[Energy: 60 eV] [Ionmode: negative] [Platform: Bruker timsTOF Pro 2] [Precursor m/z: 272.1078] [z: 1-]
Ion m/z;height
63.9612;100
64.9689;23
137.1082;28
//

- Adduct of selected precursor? [M-H]-
- Neutral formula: C11H19N3O3S
- Label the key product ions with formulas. 64.9689 HO2S-, 63.9612 O2S-
- Which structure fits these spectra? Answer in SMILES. Cc1onc(N)c1S(=O)(=O)NC1CCCC1(C)C
